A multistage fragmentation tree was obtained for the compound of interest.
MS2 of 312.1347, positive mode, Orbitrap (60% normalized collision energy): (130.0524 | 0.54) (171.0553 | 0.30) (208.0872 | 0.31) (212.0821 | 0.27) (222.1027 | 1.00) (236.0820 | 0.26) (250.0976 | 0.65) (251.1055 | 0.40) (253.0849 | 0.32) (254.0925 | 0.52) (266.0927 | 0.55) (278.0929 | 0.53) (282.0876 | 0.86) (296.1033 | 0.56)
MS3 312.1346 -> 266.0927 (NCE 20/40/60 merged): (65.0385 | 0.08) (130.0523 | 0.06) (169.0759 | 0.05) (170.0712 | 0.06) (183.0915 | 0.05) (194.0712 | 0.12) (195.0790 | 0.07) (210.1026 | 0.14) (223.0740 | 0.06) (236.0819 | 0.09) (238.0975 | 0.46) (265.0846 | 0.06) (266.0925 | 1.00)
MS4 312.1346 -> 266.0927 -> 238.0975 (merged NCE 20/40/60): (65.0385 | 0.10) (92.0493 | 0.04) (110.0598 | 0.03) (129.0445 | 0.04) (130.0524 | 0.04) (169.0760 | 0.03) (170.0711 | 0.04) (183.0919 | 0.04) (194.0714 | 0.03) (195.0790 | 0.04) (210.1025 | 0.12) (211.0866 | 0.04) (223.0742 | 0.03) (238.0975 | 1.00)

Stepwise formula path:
C17H18N3O3+ -(C2H6O)-> C15H12N3O2+ -(CO)-> C14H12N3O+
{"adduct": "[M+H]+", "formula": "C17H17N3O3", "smiles": "COc1cc(Nc2ncnc3ccccc23)cc(OC)c1OC"}
